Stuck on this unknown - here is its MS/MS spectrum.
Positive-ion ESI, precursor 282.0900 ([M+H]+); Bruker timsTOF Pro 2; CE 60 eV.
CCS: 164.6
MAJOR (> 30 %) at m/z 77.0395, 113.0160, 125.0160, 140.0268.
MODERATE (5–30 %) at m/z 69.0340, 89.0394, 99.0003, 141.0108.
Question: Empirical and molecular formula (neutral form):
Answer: C14H16ClNO3
Question: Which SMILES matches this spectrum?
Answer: CCOC(=O)C(NC(=O)C1CC1)c1ccc(Cl)cc1
